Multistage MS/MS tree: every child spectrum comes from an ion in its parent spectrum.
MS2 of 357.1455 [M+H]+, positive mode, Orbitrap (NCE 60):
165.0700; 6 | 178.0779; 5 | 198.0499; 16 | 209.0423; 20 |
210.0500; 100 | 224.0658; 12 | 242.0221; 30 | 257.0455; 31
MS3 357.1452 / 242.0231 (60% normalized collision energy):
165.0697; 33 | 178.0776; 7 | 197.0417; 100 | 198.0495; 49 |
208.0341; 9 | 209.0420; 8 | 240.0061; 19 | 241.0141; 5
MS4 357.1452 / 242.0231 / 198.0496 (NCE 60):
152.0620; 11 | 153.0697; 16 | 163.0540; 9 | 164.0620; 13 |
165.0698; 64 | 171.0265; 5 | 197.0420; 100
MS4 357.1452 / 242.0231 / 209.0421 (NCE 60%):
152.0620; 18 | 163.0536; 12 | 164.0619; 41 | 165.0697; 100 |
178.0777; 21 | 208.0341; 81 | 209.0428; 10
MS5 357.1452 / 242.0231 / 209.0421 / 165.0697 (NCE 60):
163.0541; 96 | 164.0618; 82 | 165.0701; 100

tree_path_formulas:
C20H25N2S2+, minus C6H15N2 gives C14H10S2+, minus CS gives C13H10S+
C20H25N2S2+, minus C6H15N2 gives C14H10S2+, minus HS gives C14H9S+, minus CS gives C13H9+
Formula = C20H24N2S2
Smiles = c1ccc2c(c1)Sc1ccc(SC)cc1C(N1CCN(C)CC1)C2
Name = methiothepin
